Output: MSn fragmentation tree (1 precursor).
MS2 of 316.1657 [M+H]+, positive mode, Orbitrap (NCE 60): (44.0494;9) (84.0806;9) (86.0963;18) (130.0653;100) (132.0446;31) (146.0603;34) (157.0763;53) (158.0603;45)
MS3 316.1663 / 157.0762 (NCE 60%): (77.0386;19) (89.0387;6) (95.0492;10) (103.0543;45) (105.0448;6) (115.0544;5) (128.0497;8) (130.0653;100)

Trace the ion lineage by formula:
C17H22N3O3+, minus C7H13NO3 gives C10H9N2+
Molecular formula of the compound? C17H21N3O3
Can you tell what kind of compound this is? Pyrroloindoles
Connectivity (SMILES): CC(C)CC1NC(=O)C2CC3(O)c4ccccc4NC3N2C1=O
